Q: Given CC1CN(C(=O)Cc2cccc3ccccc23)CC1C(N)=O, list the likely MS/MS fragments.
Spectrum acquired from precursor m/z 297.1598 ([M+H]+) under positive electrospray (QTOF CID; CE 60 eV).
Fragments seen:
[
83.0495	0.05 C5H7O+
84.0813	0.06 C5H10N+
112.0761	0.04 C6H10NO+
115.0552	0.51
141.0708	1.00 C11H9+
]
CCS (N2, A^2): 169.6
